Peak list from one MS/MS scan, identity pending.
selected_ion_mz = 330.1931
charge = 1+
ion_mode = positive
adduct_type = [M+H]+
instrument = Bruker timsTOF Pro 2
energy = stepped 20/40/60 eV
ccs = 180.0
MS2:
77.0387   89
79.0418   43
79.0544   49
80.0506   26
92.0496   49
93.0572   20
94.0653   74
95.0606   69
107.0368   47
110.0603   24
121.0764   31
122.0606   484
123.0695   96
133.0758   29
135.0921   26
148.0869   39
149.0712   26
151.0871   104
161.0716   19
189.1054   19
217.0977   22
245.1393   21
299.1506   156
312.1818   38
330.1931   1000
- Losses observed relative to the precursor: CH5N (methylamine) to 299.1506
- Provide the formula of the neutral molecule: C17H23N5O2
- Identify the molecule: (3R,4S)-1-[(6-methoxypyridin-2-yl)methyl]-N-methyl-4-(1-methyl-1H-pyrazol-4-yl)pyrrolidine-3-carboxamide
- Structural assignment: CNC(=O)C1CN(Cc2cccc(OC)n2)CC1c1cnn(C)c1
